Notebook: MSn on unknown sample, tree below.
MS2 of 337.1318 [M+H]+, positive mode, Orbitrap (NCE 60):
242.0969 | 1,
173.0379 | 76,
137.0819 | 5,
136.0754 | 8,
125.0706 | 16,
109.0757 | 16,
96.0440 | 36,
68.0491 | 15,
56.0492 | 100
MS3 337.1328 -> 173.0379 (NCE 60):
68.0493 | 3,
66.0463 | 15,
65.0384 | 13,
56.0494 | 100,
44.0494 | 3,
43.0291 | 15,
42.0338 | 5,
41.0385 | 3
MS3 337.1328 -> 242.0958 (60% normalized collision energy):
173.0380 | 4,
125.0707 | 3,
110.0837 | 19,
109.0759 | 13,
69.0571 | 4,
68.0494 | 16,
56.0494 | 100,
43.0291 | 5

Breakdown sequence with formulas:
C15H21N4O3S+ -(C9H12N2O)-> C6H9N2O2S+
C15H21N4O3S+ -(C5H5NO)-> C10H16N3O2S+
FORMULA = C15H20N4O3S
SMILES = c1ccc(OC2CCN(S(=O)(=O)c3c(C)nn(C)c3C)C2)nc1
